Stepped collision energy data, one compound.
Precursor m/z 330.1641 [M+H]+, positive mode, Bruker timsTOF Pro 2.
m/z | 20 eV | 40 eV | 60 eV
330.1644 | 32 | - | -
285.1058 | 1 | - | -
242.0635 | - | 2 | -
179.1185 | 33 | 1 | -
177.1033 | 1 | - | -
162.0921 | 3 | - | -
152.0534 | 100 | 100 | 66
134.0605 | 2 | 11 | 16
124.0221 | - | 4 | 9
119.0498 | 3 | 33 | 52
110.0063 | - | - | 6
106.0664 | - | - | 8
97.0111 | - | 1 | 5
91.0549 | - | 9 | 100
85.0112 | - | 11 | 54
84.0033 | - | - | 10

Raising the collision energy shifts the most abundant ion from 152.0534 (C8H10NS+) to 91.0549 (C7H7+).
1. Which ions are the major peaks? 179.1185 C10H15N2O+; 152.0534 C8H10NS+; 134.0605 C8H8NO+; 119.0498 C8H7O+; 91.0549 C7H7+
2. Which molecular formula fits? C18H23N3OS
3. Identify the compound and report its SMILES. CC(NC(=O)c1cccc(CN(C)C)c1)c1csc(C2CC2)n1
